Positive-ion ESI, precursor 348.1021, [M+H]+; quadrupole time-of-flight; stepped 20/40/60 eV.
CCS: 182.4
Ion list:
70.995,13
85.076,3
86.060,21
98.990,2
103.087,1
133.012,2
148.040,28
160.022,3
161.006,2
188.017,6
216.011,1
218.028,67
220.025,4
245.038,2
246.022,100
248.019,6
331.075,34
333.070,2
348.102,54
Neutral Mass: 347.0940
Precursor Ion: C16H18N3O4S+
Fragments: 331.075 C16H15N2O4S+, 246.022 C12H8NO3S+, 218.028 C11H8NO2S+
Neutral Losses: H3N (ammonia) to 331.075
Formula: C16H17N3O4S
Rdbe: 10
Groups: amide, benzene ring, thiazole
Smiles: NC(=O)CCCNC(=O)Cc1csc(-c2ccc3c(c2)OCO3)n1
Name: 4-{2-[2-(1,3-dioxaindan-5-yl)-1,3-thiazol-4-yl]acetamido}butanamide
